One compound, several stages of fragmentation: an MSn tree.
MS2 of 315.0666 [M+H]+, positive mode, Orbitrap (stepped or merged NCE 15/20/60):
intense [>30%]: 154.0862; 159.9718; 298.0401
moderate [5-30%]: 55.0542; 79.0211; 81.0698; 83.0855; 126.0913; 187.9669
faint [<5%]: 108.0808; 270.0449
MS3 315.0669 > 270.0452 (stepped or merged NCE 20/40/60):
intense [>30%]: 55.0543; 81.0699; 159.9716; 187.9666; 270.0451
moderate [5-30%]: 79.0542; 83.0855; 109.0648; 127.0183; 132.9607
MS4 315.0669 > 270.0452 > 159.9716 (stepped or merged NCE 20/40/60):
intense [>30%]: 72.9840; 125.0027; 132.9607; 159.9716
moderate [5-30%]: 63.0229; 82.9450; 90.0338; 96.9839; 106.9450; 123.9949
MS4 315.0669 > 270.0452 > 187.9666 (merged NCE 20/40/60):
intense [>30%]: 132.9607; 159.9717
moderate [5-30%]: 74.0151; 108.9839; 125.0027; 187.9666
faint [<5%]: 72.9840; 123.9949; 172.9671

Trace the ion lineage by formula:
C14H17Cl2N2O2+ -(CH3NO)-> C13H14Cl2NO+ -(C7H10O)-> C6H4Cl2N+
C14H17Cl2N2O2+ -(CH3NO)-> C13H14Cl2NO+ -(C6H10)-> C7H4Cl2NO+
Question: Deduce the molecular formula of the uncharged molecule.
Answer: C14H16Cl2N2O2
Question: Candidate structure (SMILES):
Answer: NC(=O)C1CCCCC1C(=O)Nc1ccc(Cl)c(Cl)c1
Question: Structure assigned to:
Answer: Lu AF21934
